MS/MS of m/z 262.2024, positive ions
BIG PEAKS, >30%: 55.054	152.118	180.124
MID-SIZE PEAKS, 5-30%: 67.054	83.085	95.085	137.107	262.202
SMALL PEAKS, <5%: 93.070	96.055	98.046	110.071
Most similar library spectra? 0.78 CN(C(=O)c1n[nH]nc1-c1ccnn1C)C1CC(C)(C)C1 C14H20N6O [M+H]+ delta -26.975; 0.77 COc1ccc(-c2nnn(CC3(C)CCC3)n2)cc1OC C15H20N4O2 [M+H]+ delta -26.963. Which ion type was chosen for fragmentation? [M+H]+. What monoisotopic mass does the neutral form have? 261.1953. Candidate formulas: C14H23N5 (-0.9 ppm), C13H27NO4 (+4.3 ppm). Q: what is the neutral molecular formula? C14H23N5. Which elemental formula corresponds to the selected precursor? C14H24N5+. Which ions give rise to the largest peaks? 180.124 C8H14N5+, 67.054 C5H7+, 55.054 C4H7+. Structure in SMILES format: C1CCC(n2nnnc2N2CCC(C3CC3)C2)CC1. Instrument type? Orbitrap ID-X. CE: stepped or merged NCE 20/30/60.
